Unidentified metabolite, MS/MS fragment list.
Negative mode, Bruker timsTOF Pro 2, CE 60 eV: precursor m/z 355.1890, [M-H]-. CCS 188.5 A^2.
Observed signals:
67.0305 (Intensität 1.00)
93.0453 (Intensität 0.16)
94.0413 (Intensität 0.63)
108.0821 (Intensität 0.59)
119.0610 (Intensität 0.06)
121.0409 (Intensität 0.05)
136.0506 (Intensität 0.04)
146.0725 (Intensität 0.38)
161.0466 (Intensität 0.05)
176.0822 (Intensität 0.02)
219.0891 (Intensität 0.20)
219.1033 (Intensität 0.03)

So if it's [M-H]-, the molecule itself is 355.1890 + 1.0073 = 356.1963 Da.
Elemental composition C18H24N6O2 (+0.6 ppm, RDBE 10), picked from 48 formulas within 10 ppm.
Interpreting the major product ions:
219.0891 C10H11N4O2-, loss of C8H12N2
146.0725 C8H8N3-, loss of C10H15N3O2
94.0413 C4H4N3-, loss of C14H19N3O2
93.0453 C5H5N2-, loss of C13H18N4O2
67.0305 C3H3N2-, loss of C15H20N4O2
Record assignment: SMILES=O=C(NC1CCOCC1Nc1ccncn1)c1ccnn1C1CCCC1; formula=C18H24N6O2
